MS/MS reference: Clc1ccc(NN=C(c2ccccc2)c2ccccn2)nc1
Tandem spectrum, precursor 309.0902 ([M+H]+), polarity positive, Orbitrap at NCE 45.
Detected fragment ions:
128.0137   100 [C5H5ClN2+]
181.0765   75 [C12H9N2+]
96.0445   47
95.0492   24
79.0417   22 [C5H5N+]
230.0487   16 [C12H9ClN3+]
80.0496   16 [C5H6N+]
105.0449   7 [C6H5N2+]
